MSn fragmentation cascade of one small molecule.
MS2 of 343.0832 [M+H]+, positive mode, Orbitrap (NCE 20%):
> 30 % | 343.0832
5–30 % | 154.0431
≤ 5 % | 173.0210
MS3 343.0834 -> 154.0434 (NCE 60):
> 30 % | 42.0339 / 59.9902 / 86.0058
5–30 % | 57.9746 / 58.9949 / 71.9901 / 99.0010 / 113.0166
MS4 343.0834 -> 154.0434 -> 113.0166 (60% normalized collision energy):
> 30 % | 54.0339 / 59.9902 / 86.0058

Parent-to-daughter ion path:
C14H14F3N4OS+ -(C8H6F3NO)-> C6H8N3S+ -(C2H3N)-> C4H5N2S+
Formula: C14H13F3N4OS
Smiles: N(C(=O)c1ccccc1C(F)(F)F)C1CN(c2nnc(C)s2)C1
